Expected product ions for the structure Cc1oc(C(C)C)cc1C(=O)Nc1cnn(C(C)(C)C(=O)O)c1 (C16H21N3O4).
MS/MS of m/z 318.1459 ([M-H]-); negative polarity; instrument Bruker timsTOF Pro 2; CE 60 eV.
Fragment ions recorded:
81.0453 (34), 92.0259 (22, C4H2N3-), 93.0369 (14, C6H5O-), 94.0295 (24, C5H4NO-), 107.0493 (64), 108.0197 (100, C4H2N3O-), 108.0558 (72), 121.0670 (38, C8H9O-), 122.0241 (25), 123.0821 (70, C8H11O-), 186.0667 (15), 189.0556 (15)
